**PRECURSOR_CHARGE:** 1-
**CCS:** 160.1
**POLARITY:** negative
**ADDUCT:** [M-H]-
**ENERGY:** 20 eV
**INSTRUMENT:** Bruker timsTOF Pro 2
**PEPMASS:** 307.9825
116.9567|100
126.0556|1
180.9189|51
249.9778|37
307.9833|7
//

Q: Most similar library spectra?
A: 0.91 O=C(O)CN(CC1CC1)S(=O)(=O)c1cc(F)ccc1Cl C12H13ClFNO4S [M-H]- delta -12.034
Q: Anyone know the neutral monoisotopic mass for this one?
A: 308.9896
Q: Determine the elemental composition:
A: C10H12ClNO4S2
Q: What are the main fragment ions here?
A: 249.9778 C8H9ClNO2S2-; 180.9189 C4H2ClO2S2-; 116.9567 C4H2ClS-
Q: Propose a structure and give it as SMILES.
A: OC(=O)CN(C1CCC1)S(=O)(=O)c1sccc1Cl
